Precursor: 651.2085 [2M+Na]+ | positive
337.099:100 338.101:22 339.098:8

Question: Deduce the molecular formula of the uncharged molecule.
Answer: C17H18N2O2S
Question: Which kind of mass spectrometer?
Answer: Bruker timsTOF Pro 2
Question: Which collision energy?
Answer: 40 eV
Question: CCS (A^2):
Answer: 249.8
